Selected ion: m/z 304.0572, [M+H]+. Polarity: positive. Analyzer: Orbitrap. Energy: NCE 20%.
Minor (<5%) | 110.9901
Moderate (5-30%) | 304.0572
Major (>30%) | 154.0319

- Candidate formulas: C14H13N3OS2 (-0.3 ppm), C10H10FN3O7 (-1.2 ppm), C8H10ClF4N5O (-3.6 ppm), C16H14ClNOS (+4.8 ppm); 27 CHNOPSFCl formulas within 5 ppm
- What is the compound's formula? C14H13N3OS2
- Identify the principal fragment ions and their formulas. 154.0319 C7H8NOS+
- Which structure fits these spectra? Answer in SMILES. O=C(NCCn1ccc(-c2ccsc2)n1)c1ccsc1
